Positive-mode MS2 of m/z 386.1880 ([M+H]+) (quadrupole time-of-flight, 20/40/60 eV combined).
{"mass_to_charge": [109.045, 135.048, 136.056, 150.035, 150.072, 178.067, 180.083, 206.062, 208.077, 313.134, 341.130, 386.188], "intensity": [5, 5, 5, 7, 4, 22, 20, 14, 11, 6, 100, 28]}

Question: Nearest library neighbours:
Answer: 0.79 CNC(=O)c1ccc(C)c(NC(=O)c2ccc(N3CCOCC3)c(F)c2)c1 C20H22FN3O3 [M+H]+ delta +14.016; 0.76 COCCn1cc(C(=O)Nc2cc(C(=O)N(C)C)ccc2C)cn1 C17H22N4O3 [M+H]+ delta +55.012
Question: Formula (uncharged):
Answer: C21H24FN3O3
Question: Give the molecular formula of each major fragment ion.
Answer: 341.130 C19H18FN2O3+, 313.134 C18H18FN2O2+, 208.077 C11H11FNO2+, 206.062 C11H9FNO2+, 180.083 C10H11FNO+, 178.067 C10H9FNO+, 150.035 C8H5FNO+, 136.056 C8H7FN+
Question: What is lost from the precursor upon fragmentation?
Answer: C2H7N (dimethylamine or ethylamine) to 341.130
Question: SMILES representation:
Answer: CCNC(=O)c1ccc(C)c(NC(=O)c2cc(F)cc(N3CCOCC3)c2)c1
